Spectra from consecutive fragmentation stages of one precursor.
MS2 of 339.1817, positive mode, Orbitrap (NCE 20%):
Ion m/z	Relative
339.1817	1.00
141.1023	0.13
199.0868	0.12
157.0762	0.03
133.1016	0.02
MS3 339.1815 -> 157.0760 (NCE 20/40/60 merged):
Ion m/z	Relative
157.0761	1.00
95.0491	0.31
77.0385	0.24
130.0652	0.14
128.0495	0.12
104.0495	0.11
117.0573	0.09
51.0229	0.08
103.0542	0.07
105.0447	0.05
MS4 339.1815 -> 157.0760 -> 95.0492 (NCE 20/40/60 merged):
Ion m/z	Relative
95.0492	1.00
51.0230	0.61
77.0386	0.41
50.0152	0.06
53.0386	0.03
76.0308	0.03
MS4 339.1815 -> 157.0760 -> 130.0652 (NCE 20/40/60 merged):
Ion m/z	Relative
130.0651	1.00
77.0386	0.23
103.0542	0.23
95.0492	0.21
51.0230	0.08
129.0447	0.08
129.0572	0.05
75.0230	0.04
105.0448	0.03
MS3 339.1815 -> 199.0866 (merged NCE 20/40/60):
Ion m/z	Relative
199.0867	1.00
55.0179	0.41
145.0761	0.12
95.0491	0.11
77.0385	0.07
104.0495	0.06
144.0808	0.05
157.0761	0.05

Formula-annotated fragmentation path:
C19H23N4O2+ -(C9H14N2O2)-> C10H9N2+ -(CHN)-> C9H8N+
C19H23N4O2+ -(C7H12N2O)-> C12H11N2O+
Which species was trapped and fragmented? [M+H]+
What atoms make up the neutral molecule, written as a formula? C19H22N4O2
In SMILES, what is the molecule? O=C1CC2(CCN(C(=O)CCc3cnn(-c4ccccc4)c3)C2)CN1
